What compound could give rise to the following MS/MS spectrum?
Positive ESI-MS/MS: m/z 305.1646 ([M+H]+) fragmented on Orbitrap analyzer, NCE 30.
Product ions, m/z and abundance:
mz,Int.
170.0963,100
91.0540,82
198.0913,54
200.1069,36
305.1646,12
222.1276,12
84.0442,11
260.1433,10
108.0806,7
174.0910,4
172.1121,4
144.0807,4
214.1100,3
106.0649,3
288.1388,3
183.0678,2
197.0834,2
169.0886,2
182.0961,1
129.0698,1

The [M+H]+ assignment implies a neutral mass of 305.1646 - 1.0073 = 304.1573 Da.
Note: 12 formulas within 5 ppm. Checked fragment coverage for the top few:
C10H18F2N8O +0.5 ppm, 98%
C20H20N2O -0.8 ppm, 100%
C13H17FN8 +4.3 ppm, 63%
C17H21FN2O2 -4.5 ppm, 94%
C8H23F2N6O2P -4.9 ppm, 63%
C20H20N2O accounts for the largest share of fragment intensity and is selected (-0.8 ppm, RDBE 12).
Diagnostic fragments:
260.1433 C19H18N+, loss of formamide (or NH3 + CO) (CH3NO)
200.1069 C13H14NO+, loss of C7H7N
198.0913 C13H12NO+, loss of C7H9N
174.0910 C11H12NO+, loss of C9H9N
172.1121 C12H14N+, loss of C8H7NO
170.0963 C12H12N+, loss of C8H9NO
108.0806 C7H10N+, loss of C13H11NO
91.0540 C7H7+, loss of C13H14N2O; benzyl/tropylium
84.0442 C4H6NO+, loss of C16H15N
The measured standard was 1-benzyl-5-(1-methylindol-3-yl)pyrrolidin-2-one (C20H20N2O), SMILES Cn1cc(C2CCC(=O)N2Cc2ccccc2)c2ccccc21.
